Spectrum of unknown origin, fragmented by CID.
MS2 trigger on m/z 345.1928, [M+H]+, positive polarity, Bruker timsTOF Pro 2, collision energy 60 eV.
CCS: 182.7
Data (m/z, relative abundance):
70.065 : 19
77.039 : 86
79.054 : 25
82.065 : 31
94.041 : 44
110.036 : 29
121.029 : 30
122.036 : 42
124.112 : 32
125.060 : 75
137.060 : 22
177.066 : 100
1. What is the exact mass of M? 344.1848
2. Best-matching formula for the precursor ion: C18H25N4O3+
3. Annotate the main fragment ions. 177.066 C9H9N2O2+; 125.060 C7H9O2+; 77.039 C6H5+
4. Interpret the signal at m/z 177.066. C9H9N2O2+
5. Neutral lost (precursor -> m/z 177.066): C9H16N2O
6. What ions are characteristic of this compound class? 77.039 = phenyl
7. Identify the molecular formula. C18H24N4O3
8. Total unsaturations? 9
9. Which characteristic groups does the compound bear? methoxy; tertiary amine; aniline nitrogen; benzene ring; piperidine
10. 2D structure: COc1ccc(-c2noc(NC3CCN(C4CC4)CC3)n2)cc1OC
11. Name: 1-cyclopropyl-N-[3-(3,4-dimethoxyphenyl)-1,2,4-oxadiazol-5-yl]piperidin-4-amine
